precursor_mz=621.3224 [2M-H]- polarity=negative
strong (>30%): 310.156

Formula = C18H21N3O2
Fragments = 310.156 C18H20N3O2-
Instrument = Bruker timsTOF Pro 2
Collision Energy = 20 eV
Ccs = 253.5
